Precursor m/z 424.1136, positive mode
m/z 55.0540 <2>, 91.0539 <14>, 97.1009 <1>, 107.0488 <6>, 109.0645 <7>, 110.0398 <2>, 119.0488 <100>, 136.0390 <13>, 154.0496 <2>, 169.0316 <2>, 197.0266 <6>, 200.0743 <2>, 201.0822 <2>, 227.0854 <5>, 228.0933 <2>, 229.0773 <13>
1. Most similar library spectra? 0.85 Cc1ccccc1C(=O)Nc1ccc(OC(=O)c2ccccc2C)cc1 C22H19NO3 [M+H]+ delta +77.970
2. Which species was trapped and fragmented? [M+H]+
3. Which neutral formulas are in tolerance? C16H24Cl2FN5OS (+0.1 ppm), C12H19FN7O7P (-1.0 ppm), C12H19F2N9O2S2 (-1.9 ppm), C22H18FN3O3S (+2.4 ppm), C13H24ClF2N3O6S (+4.9 ppm); 111 CHNOPSFCl formulas within 5 ppm
4. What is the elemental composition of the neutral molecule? C22H18FN3O3S
5. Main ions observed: 197.0266 C9H9O3S+; 119.0488 C8H7O+; 91.0539 C7H7+
6. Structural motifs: amide, sulfone, benzene ring, imidazole, aryl fluoride
7. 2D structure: Cc1ccc(S(C)(=O)=O)cc1C(=O)Nc1ccc(-c2nc3c(F)cccc3[nH]2)cc1
8. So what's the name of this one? N-[4-(4-fluoro-1H-1,3-benzodiazol-2-yl)phenyl]-5-methanesulfonyl-2-methylbenzamide
9. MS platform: Orbitrap ID-X
10. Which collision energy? NCE 60
